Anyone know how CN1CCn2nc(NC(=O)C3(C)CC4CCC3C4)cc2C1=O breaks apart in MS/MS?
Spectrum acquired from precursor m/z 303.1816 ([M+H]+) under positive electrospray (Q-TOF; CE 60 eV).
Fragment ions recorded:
> 30 %: [109.102 [C8H13+]]
5–30 %: [67.055 [C5H7+] / 79.055 [C6H7+] / 81.070 [C6H9+] / 110.072 [C5H8N3+]]
≤ 5 %: [77.039 / 91.055 [C7H7+] / 107.087 [C8H11+] / 110.036 [C4H4N3O+] / 167.094 [C7H11N4O+] / 191.093 [C9H11N4O+]]
Ion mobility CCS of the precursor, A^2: 177.6
